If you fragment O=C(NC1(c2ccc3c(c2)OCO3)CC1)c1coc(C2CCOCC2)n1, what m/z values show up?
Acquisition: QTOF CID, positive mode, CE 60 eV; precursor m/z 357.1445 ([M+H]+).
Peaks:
mz,intensity
77.039,20
94.066,5
103.055,100
122.061,4
131.049,12
150.055,3
152.071,2
Collision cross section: 190.2
